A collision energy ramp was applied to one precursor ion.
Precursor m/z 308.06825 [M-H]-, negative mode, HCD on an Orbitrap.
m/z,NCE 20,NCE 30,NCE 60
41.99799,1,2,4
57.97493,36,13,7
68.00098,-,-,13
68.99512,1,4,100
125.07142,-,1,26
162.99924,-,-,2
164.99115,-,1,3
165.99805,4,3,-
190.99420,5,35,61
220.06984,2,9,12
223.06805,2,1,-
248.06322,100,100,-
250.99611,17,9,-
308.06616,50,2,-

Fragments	220.06984 C8H9F3N3O-; 68.99512 CF3-; 68.00098 C2N2O-
Formula	C11H14F3N3O2S
Smiles	CC(C)(C)C(=O)NC1(C(F)(F)F)N=C2SCCN2C1=O
